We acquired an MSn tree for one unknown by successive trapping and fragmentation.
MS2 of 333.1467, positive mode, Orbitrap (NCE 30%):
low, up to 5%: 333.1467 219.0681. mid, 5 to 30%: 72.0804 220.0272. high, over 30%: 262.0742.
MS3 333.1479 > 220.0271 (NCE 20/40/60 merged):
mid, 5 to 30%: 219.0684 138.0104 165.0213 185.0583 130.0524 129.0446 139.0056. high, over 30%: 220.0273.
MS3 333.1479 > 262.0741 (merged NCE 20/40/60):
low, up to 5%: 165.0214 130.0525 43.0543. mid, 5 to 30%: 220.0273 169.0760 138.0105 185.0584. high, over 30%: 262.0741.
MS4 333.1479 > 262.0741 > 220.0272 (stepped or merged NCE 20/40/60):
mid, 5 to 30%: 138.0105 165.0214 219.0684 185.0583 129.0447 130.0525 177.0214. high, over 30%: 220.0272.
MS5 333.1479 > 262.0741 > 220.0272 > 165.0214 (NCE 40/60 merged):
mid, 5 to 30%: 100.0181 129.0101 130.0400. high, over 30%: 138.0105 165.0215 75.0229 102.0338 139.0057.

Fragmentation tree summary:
C17H22ClN4O+ -(C7H15N)-> C10H7ClN3O+
C17H22ClN4O+ -(C4H9N)-> C13H13ClN3O+ -(C3H6)-> C10H7ClN3O+ -(C2HNO)-> C8H6ClN2+
1. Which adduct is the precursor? [M+H]+
2. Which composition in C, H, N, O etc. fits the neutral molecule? C17H21ClN4O
3. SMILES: CC1CN(C(=O)Nc2cnn(-c3ccccc3Cl)c2C(C)C)C1
